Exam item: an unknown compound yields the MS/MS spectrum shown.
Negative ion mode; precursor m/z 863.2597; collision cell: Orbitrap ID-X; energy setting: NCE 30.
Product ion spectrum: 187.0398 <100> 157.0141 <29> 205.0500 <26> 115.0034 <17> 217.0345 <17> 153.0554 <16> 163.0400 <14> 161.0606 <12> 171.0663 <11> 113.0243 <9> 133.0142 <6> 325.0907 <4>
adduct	[M-H]-
formula	C40H48O21
smiles	CC(C)CC1(C(=O)OCc2ccc(OC3OC(CO)C(O)C(O)C3O)cc2)CC(=O)OC(C(=O)O)CC(=O)OCC2OC(O1)C(OC(=O)C=Cc1ccc(O)cc1)C(O)C2O
